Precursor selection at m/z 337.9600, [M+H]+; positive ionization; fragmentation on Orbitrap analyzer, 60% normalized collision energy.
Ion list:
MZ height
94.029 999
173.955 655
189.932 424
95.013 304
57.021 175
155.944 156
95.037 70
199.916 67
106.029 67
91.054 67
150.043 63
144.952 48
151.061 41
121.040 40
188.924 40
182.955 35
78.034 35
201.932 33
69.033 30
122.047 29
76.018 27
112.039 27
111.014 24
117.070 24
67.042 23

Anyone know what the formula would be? C12H8BrN3O2S. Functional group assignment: thioether, pyridine, furan, aryl bromide. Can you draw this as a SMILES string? Brc1ccc(SCc2noc(-c3ccco3)n2)nc1.
